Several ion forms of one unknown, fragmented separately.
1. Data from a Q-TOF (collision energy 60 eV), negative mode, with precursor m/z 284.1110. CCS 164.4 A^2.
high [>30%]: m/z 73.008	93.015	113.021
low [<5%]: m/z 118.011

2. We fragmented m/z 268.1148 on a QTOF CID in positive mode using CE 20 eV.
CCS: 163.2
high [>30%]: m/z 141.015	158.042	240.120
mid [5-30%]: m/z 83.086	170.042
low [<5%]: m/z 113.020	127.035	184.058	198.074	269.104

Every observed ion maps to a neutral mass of 285.1183 from 284.1110 as [M-H]-, 285.1181 from 268.1148 as [M+H-H2O]+.
Formula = C14H17F2NO3
Fragments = from the [M+H-H2O]+ precursor, 240.120 C13H16F2NO+, 170.042 C8H6F2NO+, 158.042 C7H6F2NO+, 141.015 C7H3F2O+, 83.086 C6H11+
Smiles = c1(F)cc(F)cc(C(=O)NCC(CC)(CC)C(=O)O)c1
